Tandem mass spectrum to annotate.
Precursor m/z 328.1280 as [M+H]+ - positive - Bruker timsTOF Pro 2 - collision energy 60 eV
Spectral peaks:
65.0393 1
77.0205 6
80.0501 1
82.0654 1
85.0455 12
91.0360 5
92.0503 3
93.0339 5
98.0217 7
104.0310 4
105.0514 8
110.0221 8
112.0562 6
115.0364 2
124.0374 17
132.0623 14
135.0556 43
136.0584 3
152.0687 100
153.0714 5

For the [M+H]+ case the neutral comes to 328.1280 - 1.0073 = 327.1207 Da.
51 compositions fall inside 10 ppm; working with C15H16F3N3O2 (+3.9 ppm; RDBE 8).
Breaking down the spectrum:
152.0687 C6H9F3N+, loss of C9H8N2O2
135.0556 C7H7N2O+, loss of C8H10F3NO
132.0623 C6H8F2N+, loss of C9H9FN2O2
124.0374 C4H5F3N+, loss of C11H12N2O2
110.0221 C3H3F3N+, loss of C12H14N2O2
105.0514 C5H7F2+, loss of C10H10FN3O2
98.0217 C2H3F3N+, loss of C13H14N2O2
Assigned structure C1(Nc2nc3ccccc3o2)CCC(C(F)(F)F)N(C(C)=O)C1; molecular formula C15H16F3N3O2.
